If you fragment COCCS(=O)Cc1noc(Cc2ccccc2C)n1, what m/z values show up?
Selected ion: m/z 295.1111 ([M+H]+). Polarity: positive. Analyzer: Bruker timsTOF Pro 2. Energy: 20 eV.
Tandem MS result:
  91.0215|4 <C3H7OS+>
  105.0702|30 <C8H9+>
  131.0278|4 <C4H7N2OS+>
  132.0808|3
  148.0759|3
  163.0543|5
  170.0846|6
  173.0714|4 <C10H9N2O+>
  187.0870|5 <C11H11N2O+>
  188.0954|100 <C11H12N2O+>
  201.1030|3
  219.0594|3 <C11H11N2OS+>
  235.0540|2 <C11H11N2O2S+>
  263.0851|8 <C13H15N2O2S+>
  295.1118|27 <C14H19N2O3S+>
Ion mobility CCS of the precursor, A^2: 163.4
